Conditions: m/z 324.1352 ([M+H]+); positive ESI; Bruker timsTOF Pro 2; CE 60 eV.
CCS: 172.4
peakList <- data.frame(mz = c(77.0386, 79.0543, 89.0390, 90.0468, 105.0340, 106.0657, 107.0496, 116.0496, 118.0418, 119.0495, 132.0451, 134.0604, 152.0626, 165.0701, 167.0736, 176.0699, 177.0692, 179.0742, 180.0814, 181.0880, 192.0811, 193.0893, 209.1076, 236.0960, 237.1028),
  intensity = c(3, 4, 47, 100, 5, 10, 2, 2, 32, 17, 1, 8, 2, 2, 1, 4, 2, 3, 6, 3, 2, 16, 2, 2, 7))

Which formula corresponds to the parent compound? C18H17N3O3
Main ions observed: 237.1028 C15H13N2O+, 193.0893 C14H11N+, 180.0814 C13H10N+, 134.0604 C8H8NO+, 119.0495 C8H7O+, 106.0657 C7H8N+, 90.0468 C7H6+, 89.0390 C7H5+
Which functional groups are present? amide; lactam; benzene ring
Compound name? 4-(acetamidomethyl)-N-(3-oxo-2,3-dihydro-1H-isoindol-5-yl)benzamide
Top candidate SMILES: CC(=O)NCc1ccc(C(=O)Nc2ccc3c(c2)C(=O)NC3)cc1
